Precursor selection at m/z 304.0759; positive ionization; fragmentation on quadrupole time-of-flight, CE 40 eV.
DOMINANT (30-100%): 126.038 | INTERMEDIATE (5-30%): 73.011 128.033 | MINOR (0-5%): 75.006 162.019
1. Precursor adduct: [M+H]+
2. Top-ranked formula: C14H13N3O3S
3. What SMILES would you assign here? Cc1cnc(C(C)NC(=O)c2cc(-c3ccco3)on2)s1
